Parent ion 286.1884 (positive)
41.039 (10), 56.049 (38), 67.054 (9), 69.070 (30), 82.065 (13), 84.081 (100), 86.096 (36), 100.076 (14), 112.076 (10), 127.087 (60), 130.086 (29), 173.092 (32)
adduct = [M+H]+
candidate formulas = C9H24FN5O4 (-0.4 ppm), C12H23N5O3 (+3.6 ppm), C10H25F2N5S (+4.4 ppm)
formula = C12H23N5O3
fragments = 173.092 C7H13N2O3+; 130.086 C6H12NO2+; 127.087 C6H11N2O+; 100.076 C5H10NO+; 86.096 C5H12N+; 84.081 C5H10N+; 69.070 C5H9+; 56.049 C3H6N+
smiles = CC1(CCCNC(=O)NCCCCC(N)C(=O)O)N=N1
name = DiZPK
instrument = Orbitrap ID-X, MSn scans merged into one pseudo-MS2
collision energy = NCE 15/20/40/60 merged
